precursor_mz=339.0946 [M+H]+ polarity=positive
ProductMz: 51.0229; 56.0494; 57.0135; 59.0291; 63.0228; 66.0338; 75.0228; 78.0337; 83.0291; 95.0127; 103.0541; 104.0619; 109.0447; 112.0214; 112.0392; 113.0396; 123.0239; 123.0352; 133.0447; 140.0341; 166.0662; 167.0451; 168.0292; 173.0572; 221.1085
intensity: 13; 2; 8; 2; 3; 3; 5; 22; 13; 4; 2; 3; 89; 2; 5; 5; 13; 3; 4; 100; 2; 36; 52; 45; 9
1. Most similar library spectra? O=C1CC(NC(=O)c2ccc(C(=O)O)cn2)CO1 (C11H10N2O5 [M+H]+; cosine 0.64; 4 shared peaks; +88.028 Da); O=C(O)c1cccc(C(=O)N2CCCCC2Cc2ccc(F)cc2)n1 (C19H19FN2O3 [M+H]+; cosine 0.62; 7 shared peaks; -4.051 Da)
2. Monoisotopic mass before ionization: 338.0878
3. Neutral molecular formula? C16H13F3N2O3
4. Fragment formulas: 173.0572 C9H8F3+; 167.0451 C7H7N2O3+; 133.0447 C9H6F+; 104.0619 C8H8+; 78.0337 C5H4N+; 75.0228 C6H3+
5. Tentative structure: O=C(O)c1ccc(C(=O)NC(CC(F)(F)F)c2ccccc2)nc1
6. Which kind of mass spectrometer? Orbitrap ID-X, MSn scans merged into one pseudo-MS2
7. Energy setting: stepped or merged NCE 15/20/40/60
